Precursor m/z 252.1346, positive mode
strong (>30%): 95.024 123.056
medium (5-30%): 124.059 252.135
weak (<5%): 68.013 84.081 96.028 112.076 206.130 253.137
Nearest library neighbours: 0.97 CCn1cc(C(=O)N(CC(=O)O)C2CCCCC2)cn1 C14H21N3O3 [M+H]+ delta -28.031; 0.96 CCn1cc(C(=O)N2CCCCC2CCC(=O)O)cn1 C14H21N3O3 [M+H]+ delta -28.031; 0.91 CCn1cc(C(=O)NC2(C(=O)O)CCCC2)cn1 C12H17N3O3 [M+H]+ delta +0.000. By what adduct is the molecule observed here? [M+H]+. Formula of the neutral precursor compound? C12H17N3O3. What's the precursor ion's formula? C12H18N3O3+. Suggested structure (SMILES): CCn1cc(C(=O)N2CCC(C)(C(=O)O)C2)cn1. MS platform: Bruker timsTOF Pro 2. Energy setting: stepped 20/40/60 eV. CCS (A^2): 157.3.
